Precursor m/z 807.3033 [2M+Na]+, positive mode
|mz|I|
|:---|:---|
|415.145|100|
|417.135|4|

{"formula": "C23H24N2O2S", "rdbe": "13", "instrument": "Bruker timsTOF Pro 2", "collision_energy": "20 eV", "ccs": "266.7"}
